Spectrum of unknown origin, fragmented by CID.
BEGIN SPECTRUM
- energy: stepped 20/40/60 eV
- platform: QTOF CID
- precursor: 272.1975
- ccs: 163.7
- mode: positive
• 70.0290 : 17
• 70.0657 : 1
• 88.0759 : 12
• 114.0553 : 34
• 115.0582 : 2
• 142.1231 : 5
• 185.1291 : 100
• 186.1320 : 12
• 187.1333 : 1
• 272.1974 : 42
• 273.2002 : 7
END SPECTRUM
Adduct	[M+H]+
Formula	C13H25N3O3
Smiles	CC(NC(=O)N1CCOCC1)C(C)N1CCOCC1
